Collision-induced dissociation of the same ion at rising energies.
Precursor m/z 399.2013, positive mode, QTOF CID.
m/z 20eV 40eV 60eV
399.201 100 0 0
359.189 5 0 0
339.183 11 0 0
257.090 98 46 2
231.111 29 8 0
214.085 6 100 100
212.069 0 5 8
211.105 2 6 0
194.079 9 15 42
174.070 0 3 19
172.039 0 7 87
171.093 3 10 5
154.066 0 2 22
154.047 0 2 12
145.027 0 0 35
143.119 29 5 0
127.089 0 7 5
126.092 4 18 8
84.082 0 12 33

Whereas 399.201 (C19H26F3N4O2+) is the most intense fragment under gentle conditions, 214.085 (C11H11F3N+) prevails under harsh ones.
Anyone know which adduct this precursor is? [M+H]+. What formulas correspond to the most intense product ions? 339.183 C19H23N4O2+; 257.090 C12H12F3N2O+; 231.111 C11H14F3N2+; 214.085 C11H11F3N+; 174.070 C11H9FN+; 145.027 C7H4F3+; 143.119 C7H15N2O+; 126.092 C7H12NO+. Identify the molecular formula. C19H25F3N4O2. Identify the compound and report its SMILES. CC(=O)N1CCC(NC(=O)NC2CCN(c3ccccc3C(F)(F)F)C2)CC1.
